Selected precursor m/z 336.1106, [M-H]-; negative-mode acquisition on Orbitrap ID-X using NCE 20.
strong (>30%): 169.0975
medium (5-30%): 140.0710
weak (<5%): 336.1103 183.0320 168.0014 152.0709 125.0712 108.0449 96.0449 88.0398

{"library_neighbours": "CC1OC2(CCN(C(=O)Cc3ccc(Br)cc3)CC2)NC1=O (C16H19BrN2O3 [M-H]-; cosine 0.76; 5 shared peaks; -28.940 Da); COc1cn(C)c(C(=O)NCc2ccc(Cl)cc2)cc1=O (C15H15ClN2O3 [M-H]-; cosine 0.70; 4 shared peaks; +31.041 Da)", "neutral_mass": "337.1193", "candidate_formulas": "C11H20ClF4N3O2 (-0.4 ppm), C13H19F3N3O2P (+3.5 ppm), C14H22ClF2N3S (-3.6 ppm), C16H20ClN3O3 (-4.3 ppm), C9H19F4N5O2S (-5.0 ppm); 28 CHNOPSFCl formulas within 5 ppm", "formula": "C16H20ClN3O3", "groups": "lactam; urea; benzene ring; piperidine; aryl chloride", "name": "N-[(2-chlorophenyl)methyl]-2-methyl-3-oxo-1-oxa-4,8-diazaspiro[4.5]decane-8-carboxamide", "smiles": "CC1OC2(CCN(C(=O)NCc3ccccc3Cl)CC2)NC1=O"}
